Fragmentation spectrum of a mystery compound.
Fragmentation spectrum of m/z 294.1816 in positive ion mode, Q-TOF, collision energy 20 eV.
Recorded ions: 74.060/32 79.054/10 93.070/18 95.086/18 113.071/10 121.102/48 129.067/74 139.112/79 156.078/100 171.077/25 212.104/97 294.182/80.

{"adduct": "[M+H]+", "formula": "C15H23N3O3", "smiles": "Cc1noc(C)c1NC(=O)NC1CCOC2(CCCC2)C1"}
